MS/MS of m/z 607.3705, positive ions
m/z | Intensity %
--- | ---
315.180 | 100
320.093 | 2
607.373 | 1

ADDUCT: [2M+Na]+
NEUTRAL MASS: 292.1899
FORMULA: C15H24N4O2
FRAGMENTS: 315.180 C15H24N4NaO2+
INSTRUMENT: Bruker timsTOF Pro 2
COLLISION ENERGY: 20 eV
CCS: 238.5
